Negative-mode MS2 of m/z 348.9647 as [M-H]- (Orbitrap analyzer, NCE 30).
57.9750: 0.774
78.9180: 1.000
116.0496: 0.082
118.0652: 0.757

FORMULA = C14H11BrN2O2S
RDBE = 10
SMILES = O=C(NC(=S)N1CCc2ccccc21)c1ccc(Br)o1
